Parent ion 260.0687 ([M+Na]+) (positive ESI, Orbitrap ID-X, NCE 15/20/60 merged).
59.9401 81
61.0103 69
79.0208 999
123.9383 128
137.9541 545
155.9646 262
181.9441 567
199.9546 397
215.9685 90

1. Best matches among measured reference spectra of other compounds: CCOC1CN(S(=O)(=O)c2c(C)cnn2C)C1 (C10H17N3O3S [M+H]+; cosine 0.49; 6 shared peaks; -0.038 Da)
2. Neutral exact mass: 237.0801
3. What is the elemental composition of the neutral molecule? C12H12FNO3
